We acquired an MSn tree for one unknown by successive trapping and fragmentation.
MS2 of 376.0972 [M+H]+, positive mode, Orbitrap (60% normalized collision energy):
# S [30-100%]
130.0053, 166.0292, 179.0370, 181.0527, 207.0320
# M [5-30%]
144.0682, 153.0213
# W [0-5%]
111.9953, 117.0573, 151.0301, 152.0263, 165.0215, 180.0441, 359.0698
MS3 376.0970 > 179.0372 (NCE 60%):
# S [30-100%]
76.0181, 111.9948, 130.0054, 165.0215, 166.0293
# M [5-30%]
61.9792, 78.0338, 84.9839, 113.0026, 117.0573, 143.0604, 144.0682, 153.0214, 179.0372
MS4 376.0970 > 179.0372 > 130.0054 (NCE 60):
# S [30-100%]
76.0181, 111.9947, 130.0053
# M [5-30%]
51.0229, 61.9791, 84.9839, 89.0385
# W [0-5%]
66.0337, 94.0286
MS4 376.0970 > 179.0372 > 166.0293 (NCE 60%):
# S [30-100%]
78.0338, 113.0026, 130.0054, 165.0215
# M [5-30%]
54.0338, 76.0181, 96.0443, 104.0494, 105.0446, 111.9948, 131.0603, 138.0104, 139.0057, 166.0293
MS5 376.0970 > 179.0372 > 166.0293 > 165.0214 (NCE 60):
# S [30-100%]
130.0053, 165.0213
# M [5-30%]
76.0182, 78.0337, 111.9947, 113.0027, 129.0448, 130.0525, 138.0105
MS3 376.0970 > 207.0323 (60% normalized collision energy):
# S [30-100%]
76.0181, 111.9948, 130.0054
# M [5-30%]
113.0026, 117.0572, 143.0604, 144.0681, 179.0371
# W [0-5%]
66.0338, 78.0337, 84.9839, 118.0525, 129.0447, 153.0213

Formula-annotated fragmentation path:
C17H16ClFN5O2+ -(C8H8FN3O2)-> C9H8ClN2+ -(CH)-> C8H7ClN2+ -(H)-> C8H6ClN2+
C17H16ClFN5O2+ -(C7H8FN3O)-> C10H8ClN2O+
What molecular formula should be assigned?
C17H15ClFN5O2
Identify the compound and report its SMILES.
CCc1nc2ccc(Cl)cn2c1C(=O)Nc1ccc(F)c(NC(N)=O)c1
